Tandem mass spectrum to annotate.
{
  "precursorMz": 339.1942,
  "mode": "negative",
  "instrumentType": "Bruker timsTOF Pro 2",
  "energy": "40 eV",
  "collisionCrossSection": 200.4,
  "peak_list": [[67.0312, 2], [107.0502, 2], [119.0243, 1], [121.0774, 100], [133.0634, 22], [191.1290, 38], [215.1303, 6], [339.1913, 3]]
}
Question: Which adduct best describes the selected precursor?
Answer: [M-H]-
Question: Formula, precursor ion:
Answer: C18H23N6O-
Question: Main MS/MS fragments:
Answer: 215.1303 C12H15N4-, 191.1290 C10H15N4-, 121.0774 C7H9N2-
Question: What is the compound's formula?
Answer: C18H24N6O
Question: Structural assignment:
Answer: CN1CCN(c2ccc(NC(=O)c3cnn(CC4CC4)c3)cn2)CC1
